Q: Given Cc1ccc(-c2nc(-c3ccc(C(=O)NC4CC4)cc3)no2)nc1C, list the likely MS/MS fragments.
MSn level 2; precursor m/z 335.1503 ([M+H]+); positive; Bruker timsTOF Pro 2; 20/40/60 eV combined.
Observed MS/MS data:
High [over 30%] | 106.066
Mid [5 to 30%] | 77.039 / 79.055 / 134.061 / 184.088 / 335.151
Low [up to 5%] | 124.076
